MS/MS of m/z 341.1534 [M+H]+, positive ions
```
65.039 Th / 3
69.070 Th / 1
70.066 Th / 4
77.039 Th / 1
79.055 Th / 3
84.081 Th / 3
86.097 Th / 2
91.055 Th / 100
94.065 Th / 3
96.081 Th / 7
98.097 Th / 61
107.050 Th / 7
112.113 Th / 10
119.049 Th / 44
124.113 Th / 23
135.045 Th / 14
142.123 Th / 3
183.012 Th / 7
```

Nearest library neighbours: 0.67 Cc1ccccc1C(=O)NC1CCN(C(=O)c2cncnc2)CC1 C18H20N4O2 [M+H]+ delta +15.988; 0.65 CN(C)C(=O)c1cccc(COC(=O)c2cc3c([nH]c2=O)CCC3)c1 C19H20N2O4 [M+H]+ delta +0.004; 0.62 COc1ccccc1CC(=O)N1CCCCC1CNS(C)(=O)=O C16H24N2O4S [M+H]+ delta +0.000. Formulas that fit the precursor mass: C16H24N2O4S (+1.3 ppm), C12H24N2O9 (-6.0 ppm), C16H21FN2O5 (+7.9 ppm), C11H22F2N6O2S (-9.3 ppm), C19H26ClFS (+9.8 ppm); 58 CHNOPSFCl formulas within 10 ppm. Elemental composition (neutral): C16H24N2O4S. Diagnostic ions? 91.055 = benzyl/tropylium; 84.081 = tetrahydropyridinium (piperidine type). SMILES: O=S(=O)(NCC(O)CN1CCCCC1)c1cccc2c1OCC2. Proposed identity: N-[(2S)-2-hydroxy-3-(piperidin-1-yl)propyl]-2,3-dihydro-1-benzofuran-7-sulfonamide. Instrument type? Bruker timsTOF Pro 2. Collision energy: 60 eV. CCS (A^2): 177.4.
